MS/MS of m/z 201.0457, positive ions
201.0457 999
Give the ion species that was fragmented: [M+H-H2O]+
Formula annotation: C11H7FN2O2
Instrument: Orbitrap ID-X
Collision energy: NCE 20
